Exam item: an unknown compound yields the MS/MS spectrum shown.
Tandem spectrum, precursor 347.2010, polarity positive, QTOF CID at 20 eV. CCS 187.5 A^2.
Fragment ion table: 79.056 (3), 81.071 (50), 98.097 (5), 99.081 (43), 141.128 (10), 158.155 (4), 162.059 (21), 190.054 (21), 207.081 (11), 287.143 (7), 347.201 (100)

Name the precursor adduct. [M+H]+
Neutral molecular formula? C16H30N2O4S
SMILES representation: CC(C)OC1CC(NC(=O)C2CCN(S(C)(=O)=O)CC2)C1(C)C
Name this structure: N-[2,2-dimethyl-3-(propan-2-yloxy)cyclobutyl]-1-methanesulfonylpiperidine-4-carboxamide
